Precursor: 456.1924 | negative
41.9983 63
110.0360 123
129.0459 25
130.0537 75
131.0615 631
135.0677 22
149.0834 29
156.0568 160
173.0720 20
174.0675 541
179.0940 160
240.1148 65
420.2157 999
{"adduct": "[M+Cl]-", "neutral_mass": "421.2226", "formula": "C22H27N7O2", "fragments": "420.2157 C22H26N7O2-; 179.0940 C8H11N4O-; 174.0675 C9H8N3O-; 156.0568 C9H6N3-; 131.0615 C8H7N2-", "neutral_losses": "ClH (hydrogen chloride) to 420.2157", "diagnostic_ions": "41.9983 = cyanate", "smiles": "Cc1nc2c(C(=O)NC3CCCN(c4cc(N5CCOCC5)ncn4)C3)cccc2[nH]1", "instrument": "Orbitrap ID-X, MSn scans merged into one pseudo-MS2", "collision_energy": "stepped or merged NCE 15/20/40/60"}
